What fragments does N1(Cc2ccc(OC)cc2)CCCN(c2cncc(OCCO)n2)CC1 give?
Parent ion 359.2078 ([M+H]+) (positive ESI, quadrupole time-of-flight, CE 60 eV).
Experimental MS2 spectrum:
MAJOR (30-100%) | 121.065 [C8H9O+]
MODERATE (5-30%) | 77.039 [C6H5+],78.047 [C6H6+],91.055 [C7H7+]
MINOR (0-5%) | 106.042 [C5H4N3+]
CCS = 183.3
